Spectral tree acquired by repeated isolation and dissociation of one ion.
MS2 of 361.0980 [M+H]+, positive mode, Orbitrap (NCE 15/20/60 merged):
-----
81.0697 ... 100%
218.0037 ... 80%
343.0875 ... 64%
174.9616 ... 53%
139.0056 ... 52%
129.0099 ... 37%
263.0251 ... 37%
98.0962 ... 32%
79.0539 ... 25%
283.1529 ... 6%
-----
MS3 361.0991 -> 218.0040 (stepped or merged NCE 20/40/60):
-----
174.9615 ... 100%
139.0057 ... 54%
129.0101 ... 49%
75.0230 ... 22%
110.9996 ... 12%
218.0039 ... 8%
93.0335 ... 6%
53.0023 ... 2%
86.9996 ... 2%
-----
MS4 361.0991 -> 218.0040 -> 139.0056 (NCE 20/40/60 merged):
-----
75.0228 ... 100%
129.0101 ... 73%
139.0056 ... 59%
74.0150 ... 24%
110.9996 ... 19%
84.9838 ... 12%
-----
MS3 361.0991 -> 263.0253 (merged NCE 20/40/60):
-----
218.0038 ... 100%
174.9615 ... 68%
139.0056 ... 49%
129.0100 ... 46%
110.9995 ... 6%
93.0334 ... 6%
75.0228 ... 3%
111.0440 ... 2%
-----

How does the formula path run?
C15H22ClN2O4S+ -(C7H13NO2)-> C8H9ClNO2S+
C15H22ClN2O4S+ -(C6H10O)-> C9H12ClN2O3S+
1. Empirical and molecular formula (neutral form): C15H21ClN2O4S
2. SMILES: CC(NS(=O)(=O)c1ccc(Cl)cc1)C(=O)NCC1(O)CCCC1
